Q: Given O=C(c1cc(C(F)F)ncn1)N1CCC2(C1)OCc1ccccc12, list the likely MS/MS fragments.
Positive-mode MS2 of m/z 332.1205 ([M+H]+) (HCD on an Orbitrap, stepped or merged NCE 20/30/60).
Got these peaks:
91.054 49 C7H7+
129.026 25 C5H3F2N2+
129.070 21 C10H9+
131.085 85 C10H11+
141.070 18 C11H9+
147.036 9
156.081 45 C11H10N+
157.089 100 C11H11N+
159.080 60 C11H11O+
186.047 28 C7H6F2N3O+
314.110 38 C17H14F2N3O+
332.121 17 C17H16F2N3O2+
